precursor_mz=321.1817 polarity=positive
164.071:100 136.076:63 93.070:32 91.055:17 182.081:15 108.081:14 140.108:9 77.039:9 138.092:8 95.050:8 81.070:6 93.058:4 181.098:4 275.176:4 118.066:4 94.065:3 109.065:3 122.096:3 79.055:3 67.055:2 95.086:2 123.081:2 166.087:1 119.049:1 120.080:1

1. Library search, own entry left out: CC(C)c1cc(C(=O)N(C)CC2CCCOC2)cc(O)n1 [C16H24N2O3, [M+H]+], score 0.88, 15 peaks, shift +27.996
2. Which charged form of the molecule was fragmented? [M+H]+
3. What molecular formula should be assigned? C17H24N2O4
4. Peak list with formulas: 182.081 C9H12NO3+, 164.071 C9H10NO2+, 136.076 C8H10NO+, 93.070 C7H9+, 91.055 C7H7+
5. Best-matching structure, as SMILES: CC(C)c1cc(C(=O)N2CCCCC2CCC(=O)O)cc(O)n1
6. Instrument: Bruker timsTOF Pro 2
7. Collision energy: 40 eV
8. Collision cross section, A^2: 176.4
